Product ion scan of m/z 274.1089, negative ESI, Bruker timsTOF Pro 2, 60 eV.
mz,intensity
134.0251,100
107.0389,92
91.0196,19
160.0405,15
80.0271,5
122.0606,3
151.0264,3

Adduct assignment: [M-H]-
Monoisotopic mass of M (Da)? 275.1158
Give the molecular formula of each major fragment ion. 160.0405 C9H6NO2-; 134.0251 C7H4NO2-; 122.0606 C7H8NO-; 107.0389 C6H5NO-; 91.0196 C6H3O-; 80.0271 C5H4O-
Single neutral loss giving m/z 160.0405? C6H10O2
Suggest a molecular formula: C15H17NO4
Anyone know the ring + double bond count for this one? 8
Groups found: carboxylic acid, amide, methoxy, benzene ring
Assigned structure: O=C(Nc1ccc(C(=O)O)c(OC)c1)C1CC=CCC1
What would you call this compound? 4-(cyclohex-3-ene-1-amido)-2-methoxybenzoic acid
